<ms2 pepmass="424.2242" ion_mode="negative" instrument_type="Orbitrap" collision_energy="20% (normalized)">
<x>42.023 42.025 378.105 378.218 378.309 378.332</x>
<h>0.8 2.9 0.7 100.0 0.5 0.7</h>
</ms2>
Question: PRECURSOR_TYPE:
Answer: [M+HCOO]-
Question: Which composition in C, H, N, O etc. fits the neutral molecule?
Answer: C23H29N3O2
Question: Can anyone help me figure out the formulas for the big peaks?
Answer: 378.218 C23H28N3O2-
Question: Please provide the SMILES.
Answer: CCCCOc1ccc(CNC(=O)CCc2ccc3nc(CC)[nH]c3c2)cc1
Question: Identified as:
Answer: N-[(4-BUTOXYPHENYL)METHYL]-3-(2-ETHYL-1H-1,3-BENZODIAZOL-5-YL)PROPANAMIDE
